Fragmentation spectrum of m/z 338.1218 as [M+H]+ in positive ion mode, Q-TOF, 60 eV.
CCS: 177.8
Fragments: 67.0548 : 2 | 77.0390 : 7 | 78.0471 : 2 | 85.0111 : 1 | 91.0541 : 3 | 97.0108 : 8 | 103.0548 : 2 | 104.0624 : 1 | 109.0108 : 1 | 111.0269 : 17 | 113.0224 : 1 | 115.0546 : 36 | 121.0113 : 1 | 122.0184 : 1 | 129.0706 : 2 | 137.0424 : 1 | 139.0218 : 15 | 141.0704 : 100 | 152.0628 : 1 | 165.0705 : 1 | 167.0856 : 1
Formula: C20H19NO2S
Smiles: O=C(CC1OCCc2ccsc21)NCc1ccc2ccccc2c1
Name: N-[(naphthalen-2-yl)methyl]-2-{4H,5H,7H-thieno[2,3-c]pyran-7-yl}acetamide
